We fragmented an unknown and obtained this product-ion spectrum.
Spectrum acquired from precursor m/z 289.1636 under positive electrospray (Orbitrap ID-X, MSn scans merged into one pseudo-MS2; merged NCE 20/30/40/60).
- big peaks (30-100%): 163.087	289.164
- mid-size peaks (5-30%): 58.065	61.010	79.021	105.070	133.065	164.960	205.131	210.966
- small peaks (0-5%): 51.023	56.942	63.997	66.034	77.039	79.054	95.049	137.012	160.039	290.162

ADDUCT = [M+Na]+
NEUTRAL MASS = 266.1743
PRECURSOR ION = C13H22N4NaO2+
FORMULA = C13H22N4O2
RDBE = 5
SMILES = CC(C)(NC(=O)NCC1CCCC1)c1noc(C)n1
